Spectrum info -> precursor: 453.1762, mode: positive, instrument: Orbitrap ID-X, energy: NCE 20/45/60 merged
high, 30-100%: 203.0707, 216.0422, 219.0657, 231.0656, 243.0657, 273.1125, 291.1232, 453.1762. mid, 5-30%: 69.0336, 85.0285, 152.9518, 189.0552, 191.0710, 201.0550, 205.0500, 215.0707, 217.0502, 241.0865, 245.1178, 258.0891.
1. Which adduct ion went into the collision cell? [M+H]+
2. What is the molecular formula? C22H28O10
3. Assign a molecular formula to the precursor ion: C22H29O10+
4. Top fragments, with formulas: 291.1232 C16H19O5+; 243.0657 C14H11O4+; 231.0656 C13H11O4+
5. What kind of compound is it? 1-benzopyrans
6. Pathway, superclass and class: Polyketides / Chromanes / Chromones
7. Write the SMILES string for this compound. COc1c2c(cc3oc(C)cc(=O)c13)OC(C(C)(C)OC1OC(CO)C(O)C(O)C1O)C2
8. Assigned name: 5-O-Methylvisammioside
9. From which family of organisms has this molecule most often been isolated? Apiaceae
